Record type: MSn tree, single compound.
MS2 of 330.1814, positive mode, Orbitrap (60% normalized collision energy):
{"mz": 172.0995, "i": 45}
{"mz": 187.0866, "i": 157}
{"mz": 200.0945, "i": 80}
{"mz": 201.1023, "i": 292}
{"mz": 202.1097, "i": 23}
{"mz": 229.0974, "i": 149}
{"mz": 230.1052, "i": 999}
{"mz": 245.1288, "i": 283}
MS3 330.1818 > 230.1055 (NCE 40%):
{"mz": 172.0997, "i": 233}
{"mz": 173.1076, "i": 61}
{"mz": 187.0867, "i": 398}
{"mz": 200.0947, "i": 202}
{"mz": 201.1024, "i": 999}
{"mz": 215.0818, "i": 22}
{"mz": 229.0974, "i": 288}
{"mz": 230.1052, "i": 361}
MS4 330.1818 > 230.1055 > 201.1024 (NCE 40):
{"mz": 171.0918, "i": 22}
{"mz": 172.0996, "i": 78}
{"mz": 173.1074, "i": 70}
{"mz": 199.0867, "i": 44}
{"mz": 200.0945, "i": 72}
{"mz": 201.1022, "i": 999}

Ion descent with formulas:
C18H24N3O3+ -(C5H10NO)-> C13H14N2O2+ -(CHO)-> C12H13N2O+
Which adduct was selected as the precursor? [M+H]+
Top-ranked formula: C18H23N3O3
Top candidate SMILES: COc1cc(OC)c2nc(C)c3c(c2c1)CN(C(=O)NC(C)C)C3
